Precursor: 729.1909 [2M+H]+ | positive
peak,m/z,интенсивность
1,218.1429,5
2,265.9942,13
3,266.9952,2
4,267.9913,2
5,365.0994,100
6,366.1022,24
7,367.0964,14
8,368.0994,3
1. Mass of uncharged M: 364.0915
2. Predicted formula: C17H20N2O3S2
3. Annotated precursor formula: C34H41N4O6S4+
4. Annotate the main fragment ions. 265.9942 C11H8NO3S2+, 218.1429 C13H18N2O+
5. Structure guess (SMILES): CC1CCCN(C(=O)c2ccc(NS(=O)(=O)c3cccs3)cc2)C1
6. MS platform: Bruker timsTOF Pro 2
7. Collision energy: stepped 20/40/60 eV
8. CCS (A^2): 263.8
